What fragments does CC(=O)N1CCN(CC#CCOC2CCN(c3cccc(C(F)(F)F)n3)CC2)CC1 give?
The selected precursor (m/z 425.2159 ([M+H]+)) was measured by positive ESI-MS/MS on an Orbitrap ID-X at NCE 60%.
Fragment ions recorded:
#Product m/z, abundance, ion
175.0477, 100, C7H6F3N2+
229.0951, 13, C11H12F3N2+
201.0636, 10, C9H8F3N2+
173.0522, 5, 
